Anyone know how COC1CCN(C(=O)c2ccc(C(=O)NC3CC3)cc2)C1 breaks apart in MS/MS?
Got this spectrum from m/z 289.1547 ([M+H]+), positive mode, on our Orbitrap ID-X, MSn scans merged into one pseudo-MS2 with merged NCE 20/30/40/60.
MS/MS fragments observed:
<masses>50.0151 56.0495 76.0307 89.0385 94.0413 104.0256 115.0542 117.0573 132.0206 132.0808 133.0648 136.0155 145.0523 160.0758 188.0708 289.1553</masses>
<heights>39 6 37 4 4 100 14 7 9 3 5 8 6 51 87 25</heights>
